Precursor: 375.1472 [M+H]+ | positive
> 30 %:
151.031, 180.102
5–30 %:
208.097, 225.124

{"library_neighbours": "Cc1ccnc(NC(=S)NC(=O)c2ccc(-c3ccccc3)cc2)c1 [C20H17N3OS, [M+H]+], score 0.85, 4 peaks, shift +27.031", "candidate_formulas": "C20H23ClN2O3 (+0.5 ppm), C13H23ClN8OS (-1.3 ppm), C10H20F6N4O4 (+2.8 ppm), C15H23ClF4N2O2 (+4.0 ppm), C18H19F5N2O (-4.9 ppm); 49 CHNOPSFCl formulas within 5 ppm", "formula": "C20H23ClN2O3", "fragments": "225.124 C11H17N2O3+; 208.097 C11H14NO3+; 180.102 C10H14NO2+; 151.031 C9H8Cl+", "smiles": "C1CC(NC(=O)C(C)N2C(=O)C3CCCCC3C2=O)c2ccc(Cl)cc21", "instrument": "Orbitrap ID-X", "collision_energy": "NCE 20%"}
